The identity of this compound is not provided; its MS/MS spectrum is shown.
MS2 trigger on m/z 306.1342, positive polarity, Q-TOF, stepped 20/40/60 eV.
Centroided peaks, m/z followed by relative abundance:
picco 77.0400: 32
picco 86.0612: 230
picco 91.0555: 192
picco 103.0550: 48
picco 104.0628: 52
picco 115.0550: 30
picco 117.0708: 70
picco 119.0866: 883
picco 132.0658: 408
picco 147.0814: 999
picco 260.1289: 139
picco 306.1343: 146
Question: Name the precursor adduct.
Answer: [M+H]+
Question: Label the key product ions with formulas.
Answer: 147.0814 C10H11O+, 132.0658 C5H10NO3+, 119.0866 C9H11+, 91.0555 C7H7+, 86.0612 C4H8NO+
Question: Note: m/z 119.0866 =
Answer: C9H11+
Question: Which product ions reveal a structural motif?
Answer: 91.0555 = benzyl/tropylium; 77.0400 = phenyl
Question: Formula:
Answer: C16H19NO5
Question: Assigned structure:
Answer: Cc1cc2c(cc1C)OC(C(=O)N1CCOCC1C(=O)O)C2
